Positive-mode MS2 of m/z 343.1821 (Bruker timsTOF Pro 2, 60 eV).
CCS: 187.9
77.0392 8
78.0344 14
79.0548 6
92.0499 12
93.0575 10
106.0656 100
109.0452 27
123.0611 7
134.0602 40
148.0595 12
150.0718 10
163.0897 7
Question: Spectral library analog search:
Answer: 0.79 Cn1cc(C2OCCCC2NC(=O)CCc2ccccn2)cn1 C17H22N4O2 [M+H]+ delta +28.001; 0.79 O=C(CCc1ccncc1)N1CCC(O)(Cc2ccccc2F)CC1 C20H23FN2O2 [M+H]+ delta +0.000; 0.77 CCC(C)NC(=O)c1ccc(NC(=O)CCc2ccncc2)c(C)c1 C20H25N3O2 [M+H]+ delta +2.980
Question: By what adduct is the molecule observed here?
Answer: [M+H]+
Question: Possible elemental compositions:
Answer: C11H26N4O8 (-0.7 ppm), C20H23FN2O2 (+1.4 ppm), C12H30N4O3S2 (-3.2 ppm), C10H27N6O5P (-9.4 ppm), C12H24F2N4O5 (+9.8 ppm); 46 CHNOPSFCl formulas within 10 ppm
Question: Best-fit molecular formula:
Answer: C20H23FN2O2
Question: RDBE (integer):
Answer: 10
Question: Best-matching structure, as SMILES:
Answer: O=C(CCc1cccnc1)N1CCC(O)(Cc2ccccc2F)CC1
